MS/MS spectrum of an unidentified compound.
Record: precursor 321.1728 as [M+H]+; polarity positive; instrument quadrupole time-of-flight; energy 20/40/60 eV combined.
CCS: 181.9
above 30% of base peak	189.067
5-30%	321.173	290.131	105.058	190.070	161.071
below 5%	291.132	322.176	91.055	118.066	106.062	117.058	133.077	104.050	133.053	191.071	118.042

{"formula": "C16H21FN4O2", "smiles": "CNCC1CC(F)CN1C(=O)c1ccc(N2CCNC2=O)cc1"}
